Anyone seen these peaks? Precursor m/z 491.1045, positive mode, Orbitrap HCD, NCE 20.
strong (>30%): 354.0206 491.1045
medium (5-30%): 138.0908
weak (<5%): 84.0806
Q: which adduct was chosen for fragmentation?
[M+H]+
Proposed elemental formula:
C23H21Cl2FN4O3
Common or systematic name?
Poziotinib
Translate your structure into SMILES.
C=CC(=O)N1CCC(Oc2cc3c(Nc4ccc(Cl)c(Cl)c4F)ncnc3cc2OC)CC1
